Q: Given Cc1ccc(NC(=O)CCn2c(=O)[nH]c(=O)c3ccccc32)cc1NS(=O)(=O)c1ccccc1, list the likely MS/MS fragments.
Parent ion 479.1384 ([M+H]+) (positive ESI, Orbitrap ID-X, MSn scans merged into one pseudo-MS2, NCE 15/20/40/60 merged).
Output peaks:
strong (>30%): 55.0178 [C3H3O+] 132.0444 [C8H6NO+] 146.0236 [C8H4NO2+] 163.0502 [C8H7N2O2+] 175.0503 [C9H7N2O2+] 217.0609 [C11H9N2O3+]
medium (5-30%): 51.0229 77.0386 [C6H5+] 90.0338 95.0491 105.0335 150.0550
